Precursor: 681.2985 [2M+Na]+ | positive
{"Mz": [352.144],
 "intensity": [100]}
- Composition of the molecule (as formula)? C18H20FN3O2
- Instrument: Bruker timsTOF Pro 2
- Collision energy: 40 eV
- CCS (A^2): 277.2
